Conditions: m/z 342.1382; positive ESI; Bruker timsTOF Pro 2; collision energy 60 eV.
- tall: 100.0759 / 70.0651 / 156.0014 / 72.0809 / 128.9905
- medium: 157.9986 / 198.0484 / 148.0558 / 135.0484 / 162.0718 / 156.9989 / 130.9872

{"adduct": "[M+H]+", "formula": "C16H21ClFN3O2", "smiles": "CN1CCOC(C(=O)NC2CCN(c3ccc(Cl)c(F)c3)C2)C1"}
